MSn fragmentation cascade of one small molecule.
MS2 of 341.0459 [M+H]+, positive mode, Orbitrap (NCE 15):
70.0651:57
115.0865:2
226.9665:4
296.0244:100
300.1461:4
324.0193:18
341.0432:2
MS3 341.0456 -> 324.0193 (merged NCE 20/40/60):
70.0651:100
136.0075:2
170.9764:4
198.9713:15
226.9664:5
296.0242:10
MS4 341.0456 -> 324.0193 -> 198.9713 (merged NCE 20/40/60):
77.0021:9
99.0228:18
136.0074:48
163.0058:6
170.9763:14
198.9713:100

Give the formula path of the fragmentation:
C15H15Cl2N2O3+ -(H3N)-> C15H12Cl2NO3+ -(C6H7NO2)-> C9H5Cl2O+
Identify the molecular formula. C15H14Cl2N2O3
Molecular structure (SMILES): NC(=O)C1CCCN1C(=O)Cc1coc2c(Cl)c(Cl)ccc12
